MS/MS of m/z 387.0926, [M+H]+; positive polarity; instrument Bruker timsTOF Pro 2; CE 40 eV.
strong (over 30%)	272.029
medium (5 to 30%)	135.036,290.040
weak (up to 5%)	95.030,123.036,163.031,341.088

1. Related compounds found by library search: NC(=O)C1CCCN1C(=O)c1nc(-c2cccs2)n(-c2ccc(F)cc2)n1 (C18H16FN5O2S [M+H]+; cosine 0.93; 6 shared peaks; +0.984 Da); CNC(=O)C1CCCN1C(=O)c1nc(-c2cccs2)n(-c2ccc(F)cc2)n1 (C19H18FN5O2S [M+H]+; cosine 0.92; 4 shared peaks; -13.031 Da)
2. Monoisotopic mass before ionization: 386.0849
3. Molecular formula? C18H15FN4O3S
4. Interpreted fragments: 272.029 C13H7FN3OS+
5. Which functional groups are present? carboxylic acid; amide; benzene ring; pyrrolidine; thiophene; aryl fluoride
6. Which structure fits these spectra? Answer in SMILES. O=C(O)C1CCCN1C(=O)c1nc(-c2cccs2)n(-c2ccc(F)cc2)n1
